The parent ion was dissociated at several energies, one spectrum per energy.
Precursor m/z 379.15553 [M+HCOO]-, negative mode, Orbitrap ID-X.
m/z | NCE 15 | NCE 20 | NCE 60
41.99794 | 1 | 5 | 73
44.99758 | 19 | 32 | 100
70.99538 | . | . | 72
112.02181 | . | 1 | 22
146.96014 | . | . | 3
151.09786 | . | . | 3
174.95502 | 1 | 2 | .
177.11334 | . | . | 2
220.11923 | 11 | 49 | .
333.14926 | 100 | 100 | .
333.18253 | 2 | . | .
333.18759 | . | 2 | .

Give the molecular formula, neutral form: C15H22N6OS
Compound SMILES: CCNc1cc(NCCNC(=O)c2sc(C)nc2C)nc(C)n1
